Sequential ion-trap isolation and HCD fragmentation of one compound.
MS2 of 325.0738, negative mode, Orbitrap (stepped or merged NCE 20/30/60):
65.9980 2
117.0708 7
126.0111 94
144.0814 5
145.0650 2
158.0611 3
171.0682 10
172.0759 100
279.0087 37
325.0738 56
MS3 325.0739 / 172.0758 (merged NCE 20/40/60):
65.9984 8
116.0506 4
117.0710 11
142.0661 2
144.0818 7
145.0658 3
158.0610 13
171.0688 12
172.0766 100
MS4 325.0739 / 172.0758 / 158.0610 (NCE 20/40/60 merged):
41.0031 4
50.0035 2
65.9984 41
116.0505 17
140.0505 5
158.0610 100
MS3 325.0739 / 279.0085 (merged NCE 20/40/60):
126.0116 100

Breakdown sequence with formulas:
C18H14ClN2O2-, minus C7H4ClNO gives C11H10NO-, minus CH2 gives C10H8NO-
C18H14ClN2O2-, minus C2H8N gives C16H6ClNO2-
Q: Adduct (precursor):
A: [M-H]-
Q: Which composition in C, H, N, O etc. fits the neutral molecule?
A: C18H15ClN2O2
Q: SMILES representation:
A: Cc1ccc(-c2cc(CC(=O)Nc3ccc(Cl)cc3)no2)cc1
